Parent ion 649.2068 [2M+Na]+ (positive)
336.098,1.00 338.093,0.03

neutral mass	313.1096
formula	C13H19N3O4S
fragments	336.098 C13H19N3NaO4S+
instrument	Bruker timsTOF Pro 2
collision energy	20 eV
ccs	236.5
